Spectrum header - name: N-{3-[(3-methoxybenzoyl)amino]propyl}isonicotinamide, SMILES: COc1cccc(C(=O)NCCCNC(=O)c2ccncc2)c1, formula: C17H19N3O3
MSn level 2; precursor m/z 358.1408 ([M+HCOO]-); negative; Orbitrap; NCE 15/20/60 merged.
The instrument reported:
41.9983 27
44.9978 11
121.0409 3
150.0563 3
312.1353 100
